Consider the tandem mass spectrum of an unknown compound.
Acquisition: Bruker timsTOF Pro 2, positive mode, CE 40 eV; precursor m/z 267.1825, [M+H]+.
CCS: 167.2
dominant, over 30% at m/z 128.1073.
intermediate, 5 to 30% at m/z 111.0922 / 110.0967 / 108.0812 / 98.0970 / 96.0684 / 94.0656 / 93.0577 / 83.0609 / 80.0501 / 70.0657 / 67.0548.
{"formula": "C13H22N4O2", "smiles": "CC1CN(Cc2cn(C3CCOC3)nn2)CC(C)O1"}
